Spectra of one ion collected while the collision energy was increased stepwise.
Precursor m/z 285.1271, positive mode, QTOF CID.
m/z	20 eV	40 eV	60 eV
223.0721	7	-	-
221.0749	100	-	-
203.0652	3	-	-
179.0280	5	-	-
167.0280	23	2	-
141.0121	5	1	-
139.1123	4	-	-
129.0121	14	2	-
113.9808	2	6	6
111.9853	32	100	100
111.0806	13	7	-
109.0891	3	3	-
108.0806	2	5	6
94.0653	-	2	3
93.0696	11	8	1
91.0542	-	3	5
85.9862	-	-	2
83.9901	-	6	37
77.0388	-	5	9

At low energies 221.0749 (C11H13N2OS+) dominates the spectrum; 111.9853 (C4H2NOS+) does so at high energies.
Adduct: [M+H]+
Fragments: 221.0749 C11H13N2OS+; 167.0280 C7H7N2OS+; 129.0121 C4H5N2OS+; 111.9853 C4H2NOS+; 111.0806 C7H11O+; 93.0696 C7H9+; 83.9901 C3H2NS+
Formula: C13H20N2O3S
Smiles: CCOC1CC(O)(CNC(=O)c2cscn2)C1(C)C
